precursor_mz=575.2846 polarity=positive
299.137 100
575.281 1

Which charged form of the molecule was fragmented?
[2M+Na]+
Which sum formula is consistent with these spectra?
C15H20N2O3
Fragment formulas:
299.137 C15H20N2NaO3+
MS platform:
Bruker timsTOF Pro 2
Energy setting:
20 eV
CCS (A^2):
245.9
